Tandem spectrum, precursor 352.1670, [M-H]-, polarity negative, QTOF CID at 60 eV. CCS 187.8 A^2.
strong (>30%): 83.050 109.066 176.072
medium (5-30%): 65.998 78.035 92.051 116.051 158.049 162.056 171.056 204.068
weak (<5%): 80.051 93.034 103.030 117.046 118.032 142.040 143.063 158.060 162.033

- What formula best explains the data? C20H23N3O3
- What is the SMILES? CC(C)c1ccoc1C(=O)NC1CC(=O)N(C2CC2)C1c1cccnc1
